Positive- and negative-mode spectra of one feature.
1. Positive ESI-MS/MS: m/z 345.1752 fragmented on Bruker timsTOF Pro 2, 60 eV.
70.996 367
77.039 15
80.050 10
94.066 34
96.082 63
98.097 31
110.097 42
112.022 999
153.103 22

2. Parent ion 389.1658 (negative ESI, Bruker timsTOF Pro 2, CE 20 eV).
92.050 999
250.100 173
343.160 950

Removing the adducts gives 344.1679 from 345.1752 as [M+H]+, 344.1676 from 389.1658 as [M+HCOO]-.
Proposed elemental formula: C18H24N4OS. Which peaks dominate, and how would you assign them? from the [M+HCOO]- precursor, 343.160 C18H23N4OS-, 250.100 C12H16N3OS-, 92.050 C6H6N-. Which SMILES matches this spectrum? Cc1nc(CN2CCC(CNC(=O)Nc3ccccc3)CC2)cs1.
